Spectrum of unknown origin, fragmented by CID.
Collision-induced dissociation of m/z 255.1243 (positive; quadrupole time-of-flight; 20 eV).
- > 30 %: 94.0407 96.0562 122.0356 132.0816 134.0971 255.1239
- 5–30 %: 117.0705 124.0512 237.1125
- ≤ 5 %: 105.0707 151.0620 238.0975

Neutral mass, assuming [M+H]+: 255.1243 - 1.0073 = 254.1170 Da.
For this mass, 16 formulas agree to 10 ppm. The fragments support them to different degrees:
C14H14N4O +1.0 ppm, 98%
C11H15FN4O2 -3.5 ppm, 98%
C7H11FN10 +7.1 ppm, 77%
Tied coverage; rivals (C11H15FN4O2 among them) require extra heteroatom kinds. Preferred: C14H14N4O, +1.0 ppm, RDBE 10.
Interpreting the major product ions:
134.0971 C9H12N+, loss of C5H3N3O
132.0816 C9H10N+, loss of C5H5N3O
124.0512 C5H6N3O+, loss of C9H9N
122.0356 C5H4N3O+, loss of C9H11N
117.0705 C9H9+, loss of C5H6N4O
96.0562 C4H6N3+, loss of C10H9NO
94.0407 C4H4N3+, loss of C10H11NO
Substructures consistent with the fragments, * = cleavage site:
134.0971 *N1CCc2ccccc2C1
132.0816 *N1CCc2ccccc2C1
124.0512 *C(=O)c1nccnc1N
122.0356 *C(=O)c1nccnc1N
Confirmed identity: 3-(1,2,3,4-tetrahydroisoquinoline-2-carbonyl)pyrazin-2-amine, C14H14N4O, c12ccccc1CCN(C(=O)c1nccnc1N)C2
